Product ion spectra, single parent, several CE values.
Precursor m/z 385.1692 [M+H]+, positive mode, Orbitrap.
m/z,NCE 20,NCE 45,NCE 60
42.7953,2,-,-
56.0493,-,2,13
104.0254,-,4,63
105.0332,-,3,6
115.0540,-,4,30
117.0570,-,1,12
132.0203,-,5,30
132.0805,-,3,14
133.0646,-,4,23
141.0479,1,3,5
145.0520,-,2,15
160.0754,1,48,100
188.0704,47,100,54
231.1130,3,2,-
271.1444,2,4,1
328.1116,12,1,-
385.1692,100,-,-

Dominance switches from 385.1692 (C20H25N4O2S+) to 160.0754 (C10H10NO+) across the collision energy range.
FRAGMENTS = 328.1116 C17H18N3O2S+; 188.0704 C11H10NO2+; 160.0754 C10H10NO+; 145.0520 C9H7NO+; 132.0805 C9H10N+; 117.0570 C8H7N+; 56.0493 C3H6N+
FORMULA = C20H24N4O2S
SMILES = Cc1csc(N2CCN(C(=O)c3ccc(C(=O)NC4CC4)cc3)CC2C)n1
